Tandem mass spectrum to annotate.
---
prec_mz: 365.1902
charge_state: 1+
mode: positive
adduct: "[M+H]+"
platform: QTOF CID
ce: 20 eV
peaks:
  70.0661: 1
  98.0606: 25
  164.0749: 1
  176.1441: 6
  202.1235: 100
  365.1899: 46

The [M+H]+ assignment implies a neutral mass of 365.1902 - 1.0073 = 364.1829 Da.
Elemental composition C19H28N2O3S (+2.4 ppm, RDBE 7), picked from 57 formulas within 10 ppm.
Major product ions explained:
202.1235 C13H16NO+, loss of C6H13NO2S
176.1441 C12H18N+, loss of C7H11NO3S
98.0606 C5H8NO+, loss of C14H21NO2S
Fragmentation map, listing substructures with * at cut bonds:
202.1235 *C(=O)N1CCCC1CCc1ccccc1
176.1441 *N1CCCC1CCc1ccccc1
98.0606 *C(=O)N1CCCC1*
All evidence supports C19H28N2O3S with the connectivity C1(CNC(=O)N2CCCC2CCc2ccccc2)CCS(=O)(=O)CC1.
